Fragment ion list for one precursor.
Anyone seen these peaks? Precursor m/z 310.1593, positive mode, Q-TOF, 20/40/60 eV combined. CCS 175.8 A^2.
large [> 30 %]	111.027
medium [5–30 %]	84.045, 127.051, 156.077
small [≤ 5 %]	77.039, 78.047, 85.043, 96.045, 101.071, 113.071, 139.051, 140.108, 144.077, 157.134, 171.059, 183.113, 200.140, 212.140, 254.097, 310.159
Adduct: [M+H]+
Neutral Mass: 309.1511
Precursor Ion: C15H24N3O2S+
Fragments: 156.077 C6H10N3O2+, 140.108 C8H14NO+, 127.051 C5H7N2O2+, 111.027 C6H7S+, 84.045 C4H6NO+
Formula: C15H23N3O2S
Rdbe: 6
Groups: lactam; urea; thiophene
Smiles: N(C(=O)NCc1ccc(C)s1)C1CC(=O)N(C(C)(C)C)C1
